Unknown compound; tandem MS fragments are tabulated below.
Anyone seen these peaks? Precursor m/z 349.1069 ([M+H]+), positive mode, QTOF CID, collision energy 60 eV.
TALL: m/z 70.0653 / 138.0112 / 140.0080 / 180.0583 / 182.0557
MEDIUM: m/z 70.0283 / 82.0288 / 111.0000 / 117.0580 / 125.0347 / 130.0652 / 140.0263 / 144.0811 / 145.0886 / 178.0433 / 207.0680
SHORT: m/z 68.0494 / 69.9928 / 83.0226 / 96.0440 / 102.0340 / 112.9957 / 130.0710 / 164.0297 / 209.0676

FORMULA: C16H17ClN4O3
GROUPS: lactam; urea; benzene ring; aryl chloride
SMILES: Cc1cc(NC(=O)NC2CCCN(c3ccccc3Cl)C2=O)on1
